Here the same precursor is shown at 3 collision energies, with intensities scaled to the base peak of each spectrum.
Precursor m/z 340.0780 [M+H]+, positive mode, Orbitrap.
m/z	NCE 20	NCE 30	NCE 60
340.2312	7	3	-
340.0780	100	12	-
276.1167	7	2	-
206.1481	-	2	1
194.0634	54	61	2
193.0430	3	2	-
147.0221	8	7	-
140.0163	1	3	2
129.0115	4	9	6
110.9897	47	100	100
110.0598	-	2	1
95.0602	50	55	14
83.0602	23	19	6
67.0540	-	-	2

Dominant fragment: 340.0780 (C14H18N3O3S2+) at low energy, 110.9897 (C5H3OS+) at high energy.
{"fragments": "194.0634 C10H12NOS+, 110.9897 C5H3OS+, 83.0602 C4H7N2+", "formula": "C14H17N3O3S2", "smiles": "Cn1ccnc1S(=O)(=O)C1CCN(C(=O)c2ccsc2)CC1"}
